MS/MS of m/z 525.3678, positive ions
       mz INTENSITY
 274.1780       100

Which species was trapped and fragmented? [2M+Na]+. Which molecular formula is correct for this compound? C15H25NO2. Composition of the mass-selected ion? C30H50N2NaO4+. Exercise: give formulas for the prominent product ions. 274.1780 C15H25NNaO2+. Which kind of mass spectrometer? Bruker timsTOF Pro 2. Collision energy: 60 eV. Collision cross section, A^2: 237.5.
